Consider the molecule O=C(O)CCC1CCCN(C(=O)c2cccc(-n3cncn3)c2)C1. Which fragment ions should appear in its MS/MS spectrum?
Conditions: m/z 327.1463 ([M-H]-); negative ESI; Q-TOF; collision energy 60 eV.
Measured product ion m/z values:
dominant, 30-100% | 116.038	117.043	144.057 [C8H6N3-]	172.052 [C9H6N3O-]	200.083 [C11H10N3O-]	226.100 [C13H12N3O-]	256.142	257.147
intermediate, 5-30% | 116.035
Collision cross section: 186.0
